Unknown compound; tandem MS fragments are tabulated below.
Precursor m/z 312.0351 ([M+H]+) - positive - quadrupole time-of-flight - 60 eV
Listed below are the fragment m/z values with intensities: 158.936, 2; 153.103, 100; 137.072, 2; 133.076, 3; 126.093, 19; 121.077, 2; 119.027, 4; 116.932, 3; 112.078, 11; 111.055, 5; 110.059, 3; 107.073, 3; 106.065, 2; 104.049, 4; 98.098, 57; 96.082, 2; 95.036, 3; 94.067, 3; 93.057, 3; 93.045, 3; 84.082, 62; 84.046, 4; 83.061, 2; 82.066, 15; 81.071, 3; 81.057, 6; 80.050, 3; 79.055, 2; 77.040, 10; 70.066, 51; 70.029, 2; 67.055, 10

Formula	C12H14BrN3O2
Smiles	CN1CCCC(c2nc(-c3ccc(Br)o3)no2)C1
